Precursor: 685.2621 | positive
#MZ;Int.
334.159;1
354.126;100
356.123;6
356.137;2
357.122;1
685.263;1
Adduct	[2M+Na]+
Neutral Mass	331.1354
Formula	C17H21N3O2S
Rdbe	9
Instrument	Bruker timsTOF Pro 2
Collision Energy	20/40/60 eV combined
Ccs	254.2
